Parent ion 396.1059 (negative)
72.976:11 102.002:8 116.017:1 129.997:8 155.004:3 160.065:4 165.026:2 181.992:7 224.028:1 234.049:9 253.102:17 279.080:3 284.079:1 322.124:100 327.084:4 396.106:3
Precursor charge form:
[M-H]-
Q: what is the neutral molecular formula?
C17H23N3O4S2
Q: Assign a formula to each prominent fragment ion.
327.084 C14H19N2O3S2-, 322.124 C15H20N3O3S-, 253.102 C12H17N2O2S-, 181.992 C7H4NO3S-, 160.065 C9H8N2O-, 129.997 C4H4NO2S-, 102.002 C3H4NOS-, 72.976 C2HOS-
2D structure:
CC1CCN(S(=O)(=O)c2ccc(NC(=O)CN3CSCC3=O)cc2)CC1
What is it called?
N-{4-[(4-methylpiperidin-1-yl)sulfonyl]phenyl}-2-(4-oxo-1,3-thiazolidin-3-yl)acetamide
Which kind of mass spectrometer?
Bruker timsTOF Pro 2
CE:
40 eV
Collision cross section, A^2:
200.7
